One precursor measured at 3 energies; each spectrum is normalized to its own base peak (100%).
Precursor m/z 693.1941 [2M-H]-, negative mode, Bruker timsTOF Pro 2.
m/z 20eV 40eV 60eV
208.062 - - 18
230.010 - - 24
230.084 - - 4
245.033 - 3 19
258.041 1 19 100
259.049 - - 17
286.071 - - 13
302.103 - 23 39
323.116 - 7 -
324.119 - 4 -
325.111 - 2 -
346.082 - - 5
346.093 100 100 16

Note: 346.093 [C17H16NO7-] is the top peak at low CE, replaced by 258.041 [C13H8NO5-] once the energy is high.
Elemental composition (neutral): C17H17NO7. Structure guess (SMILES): COc1cc(C(=O)NCc2cc(C(=O)O)c(C)o2)cc2c1OCCO2.
